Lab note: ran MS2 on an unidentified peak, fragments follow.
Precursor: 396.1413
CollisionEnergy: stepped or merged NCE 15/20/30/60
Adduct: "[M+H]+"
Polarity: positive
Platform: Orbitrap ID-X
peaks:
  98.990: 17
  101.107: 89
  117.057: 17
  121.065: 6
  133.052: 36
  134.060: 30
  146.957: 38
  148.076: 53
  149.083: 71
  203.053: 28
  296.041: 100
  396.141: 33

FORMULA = C18H25N3O3S2
SMILES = COc1ccc(C(CNS(=O)(=O)c2cccs2)N2CCN(C)CC2)cc1
